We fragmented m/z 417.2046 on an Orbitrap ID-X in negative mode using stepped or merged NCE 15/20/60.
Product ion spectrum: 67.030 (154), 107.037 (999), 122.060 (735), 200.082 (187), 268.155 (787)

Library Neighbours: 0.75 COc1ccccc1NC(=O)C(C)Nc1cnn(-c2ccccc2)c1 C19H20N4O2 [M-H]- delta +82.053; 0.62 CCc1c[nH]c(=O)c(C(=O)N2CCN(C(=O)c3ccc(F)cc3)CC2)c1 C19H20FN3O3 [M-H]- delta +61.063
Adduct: [M-H]-
Formula: C23H26N6O2
Rdbe: 14
Smiles: COc1ccccc1NC(=O)Nc1cccc(-c2ccc(N3CCN(C)CC3)nn2)c1
